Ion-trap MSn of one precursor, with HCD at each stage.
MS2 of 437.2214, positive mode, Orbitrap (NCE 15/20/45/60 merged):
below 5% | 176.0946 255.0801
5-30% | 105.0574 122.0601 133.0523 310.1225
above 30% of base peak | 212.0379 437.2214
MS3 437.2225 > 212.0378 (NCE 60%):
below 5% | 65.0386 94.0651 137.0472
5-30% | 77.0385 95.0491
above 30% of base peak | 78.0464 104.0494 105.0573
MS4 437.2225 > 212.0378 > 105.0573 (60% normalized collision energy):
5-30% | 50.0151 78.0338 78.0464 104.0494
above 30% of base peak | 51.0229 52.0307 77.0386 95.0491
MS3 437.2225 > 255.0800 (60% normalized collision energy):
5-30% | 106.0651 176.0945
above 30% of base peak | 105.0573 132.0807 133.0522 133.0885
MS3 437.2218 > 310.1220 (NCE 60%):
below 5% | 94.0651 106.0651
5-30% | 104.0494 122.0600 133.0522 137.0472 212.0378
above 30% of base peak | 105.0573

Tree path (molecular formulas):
C21H33N4O4S+ -(C12H23N3O)-> C9H10NO3S+ -(C2H3O3S)-> C7H7N+
C21H33N4O4S+ -(C10H18N2O)-> C11H15N2O3S+
C21H33N4O4S+ -(C7H13NO)-> C14H20N3O3S+
Adduct	[M+H]+
Formula	C21H32N4O4S
Smiles	C1CCCCN(C(=O)CN2CCN(C(=O)c3ccc(C)c(NS(C)(=O)=O)c3)CC2)C1
